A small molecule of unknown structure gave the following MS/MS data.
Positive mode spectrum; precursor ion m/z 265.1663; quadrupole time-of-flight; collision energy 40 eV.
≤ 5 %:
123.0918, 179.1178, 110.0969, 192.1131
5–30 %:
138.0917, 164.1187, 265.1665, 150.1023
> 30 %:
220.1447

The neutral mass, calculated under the [M+H]+ assumption, is 265.1663 - 1.0073 = 264.1590 Da.
At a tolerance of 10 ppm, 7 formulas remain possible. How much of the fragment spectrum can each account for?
C13H20N4O2 +1.5 ppm, 100%
C10H21FN4O3 -2.8 ppm, 76%
C8H21ClN8 +4.7 ppm, 4%
C11H25N2O3P -4.8 ppm, 1%
Since C13H20N4O2 explains more fragment intensity than any rival, it was chosen (+1.5 ppm, RDBE 6).
Which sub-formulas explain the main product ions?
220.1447 C12H18N3O+, loss of formamide (or NH3 + CO) (CH3NO)
164.1187 C9H14N3+, loss of C4H7NO2
150.1023 C8H12N3+, loss of C5H9NO2
123.0918 C7H11N2+, loss of C6H10N2O2
Substructure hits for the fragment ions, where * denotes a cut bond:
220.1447 *C1(O)CCCN(c2nc(C)nc(C)c2C)C1
123.0918 *c1nc(C)nc(C)c1C
This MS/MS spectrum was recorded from Cc1nc(C)c(C)c(N2CCCC(O)(C(N)=O)C2)n1, which has the formula C13H20N4O2.
